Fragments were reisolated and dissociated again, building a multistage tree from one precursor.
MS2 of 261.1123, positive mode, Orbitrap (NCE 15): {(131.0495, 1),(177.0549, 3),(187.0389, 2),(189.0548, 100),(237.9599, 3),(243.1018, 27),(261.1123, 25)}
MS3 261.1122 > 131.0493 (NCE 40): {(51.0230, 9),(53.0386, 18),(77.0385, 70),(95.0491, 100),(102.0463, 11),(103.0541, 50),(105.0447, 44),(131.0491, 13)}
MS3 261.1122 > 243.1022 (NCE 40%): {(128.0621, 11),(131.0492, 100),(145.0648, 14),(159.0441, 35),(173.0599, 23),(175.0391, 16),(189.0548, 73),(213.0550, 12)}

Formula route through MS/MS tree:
C15H17O4+ -(C6H10O3)-> C9H7O+
C15H17O4+ -(H2O)-> C15H15O3+
Precursor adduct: [M+H-H2O]+
State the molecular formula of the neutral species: C15H18O5
Compound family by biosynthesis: Shikimates and Phenylpropanoids > Coumarins
In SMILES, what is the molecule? COc1ccc2ccc(=O)oc2c1CC(O)C(C)(C)O
Putative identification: Meranzin
Reported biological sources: Murraya paniculata, Phebalium tuberculosum and others
